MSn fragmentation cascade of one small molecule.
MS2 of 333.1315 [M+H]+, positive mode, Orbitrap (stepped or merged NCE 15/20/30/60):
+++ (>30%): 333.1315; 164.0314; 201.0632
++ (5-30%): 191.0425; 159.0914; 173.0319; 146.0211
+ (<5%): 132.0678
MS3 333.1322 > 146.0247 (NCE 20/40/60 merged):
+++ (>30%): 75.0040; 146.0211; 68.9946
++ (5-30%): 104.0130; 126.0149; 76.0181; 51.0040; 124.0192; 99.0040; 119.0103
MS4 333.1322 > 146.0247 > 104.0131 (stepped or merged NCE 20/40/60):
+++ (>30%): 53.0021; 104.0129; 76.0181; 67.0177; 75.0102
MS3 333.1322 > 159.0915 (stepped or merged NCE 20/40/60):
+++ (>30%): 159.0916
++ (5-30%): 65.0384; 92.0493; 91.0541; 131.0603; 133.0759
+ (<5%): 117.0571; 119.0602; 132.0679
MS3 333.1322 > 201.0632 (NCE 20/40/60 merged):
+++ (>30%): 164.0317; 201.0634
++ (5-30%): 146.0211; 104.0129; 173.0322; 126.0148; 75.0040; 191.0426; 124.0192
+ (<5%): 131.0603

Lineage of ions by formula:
C17H16F3N4+ -(C7H5F3N2)-> C10H11N2+
C17H16F3N4+ -(C8H8N2)-> C9H8F3N2+
{"formula": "C17H15F3N4", "smiles": "Cc1nc2ccccc2n1C1CN(c2cc(C(F)(F)F)ccn2)C1"}
